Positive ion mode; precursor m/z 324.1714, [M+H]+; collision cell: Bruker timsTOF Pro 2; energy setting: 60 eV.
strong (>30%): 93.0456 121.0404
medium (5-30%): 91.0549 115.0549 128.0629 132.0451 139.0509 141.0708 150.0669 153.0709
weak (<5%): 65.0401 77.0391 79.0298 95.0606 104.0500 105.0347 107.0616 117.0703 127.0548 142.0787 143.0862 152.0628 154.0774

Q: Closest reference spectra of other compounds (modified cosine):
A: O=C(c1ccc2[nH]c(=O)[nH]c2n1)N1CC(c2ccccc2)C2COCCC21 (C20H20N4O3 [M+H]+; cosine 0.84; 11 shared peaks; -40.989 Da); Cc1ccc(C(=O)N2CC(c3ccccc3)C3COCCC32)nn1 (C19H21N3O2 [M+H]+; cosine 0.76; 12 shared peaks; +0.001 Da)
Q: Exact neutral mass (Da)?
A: 323.1634
Q: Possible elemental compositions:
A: C19H21N3O2 (+2.3 ppm), C16H25ClF3N (+4.2 ppm), C13H23F2N3O4 (-4.8 ppm); 28 CHNOPSFCl formulas within 10 ppm
Q: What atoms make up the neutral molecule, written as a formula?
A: C19H21N3O2
Q: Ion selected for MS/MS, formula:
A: C19H22N3O2+
Q: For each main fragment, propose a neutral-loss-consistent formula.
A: 150.0669 C7H8N3O+, 128.0629 C10H8+, 121.0404 C6H5N2O+, 115.0549 C9H7+, 93.0456 C5H5N2+
Q: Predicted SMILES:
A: Cc1ccc(C(=O)N2CC3(CCOCC3)C2c2ccccc2)nn1
